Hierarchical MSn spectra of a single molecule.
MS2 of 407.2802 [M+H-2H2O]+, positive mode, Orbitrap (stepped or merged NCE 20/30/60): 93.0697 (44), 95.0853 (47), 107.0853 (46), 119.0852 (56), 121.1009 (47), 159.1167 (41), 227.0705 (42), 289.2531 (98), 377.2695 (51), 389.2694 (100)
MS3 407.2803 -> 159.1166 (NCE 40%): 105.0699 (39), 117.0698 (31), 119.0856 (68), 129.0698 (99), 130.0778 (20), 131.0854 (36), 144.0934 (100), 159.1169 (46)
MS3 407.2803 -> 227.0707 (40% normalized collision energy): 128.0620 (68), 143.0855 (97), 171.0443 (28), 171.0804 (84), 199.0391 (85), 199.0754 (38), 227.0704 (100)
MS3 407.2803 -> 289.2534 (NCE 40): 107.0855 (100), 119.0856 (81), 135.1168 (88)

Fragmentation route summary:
C24H39O5+ -(C12H24O5)-> C12H15+
C24H39O5+ -(C4H6O4)-> C20H33O+
1. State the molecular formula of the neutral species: C24H42O7
2. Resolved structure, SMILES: CC(CCOC(=O)CCC(=O)O)CCC1(C)C(C)CCC2(C)C1CC(O)C(O)C2(C)O
